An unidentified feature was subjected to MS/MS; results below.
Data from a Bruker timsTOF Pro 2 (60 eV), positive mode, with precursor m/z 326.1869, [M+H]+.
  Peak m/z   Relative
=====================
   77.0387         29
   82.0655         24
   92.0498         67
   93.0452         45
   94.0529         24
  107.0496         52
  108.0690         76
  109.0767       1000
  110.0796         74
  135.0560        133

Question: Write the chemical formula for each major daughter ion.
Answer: 135.0560 C7H7N2O+; 109.0767 C6H9N2+; 108.0690 C6H8N2+; 107.0496 C7H7O+; 93.0452 C5H5N2+; 92.0498 C6H6N+
Question: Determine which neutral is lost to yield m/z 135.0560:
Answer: C12H17NO
Question: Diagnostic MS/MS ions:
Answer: 77.0387 = phenyl
Question: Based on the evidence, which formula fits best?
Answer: C19H23N3O2
Question: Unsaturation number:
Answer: 10
Question: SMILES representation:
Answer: Cc1cnccc1NC(=O)NCc1ccccc1OC1CCCC1
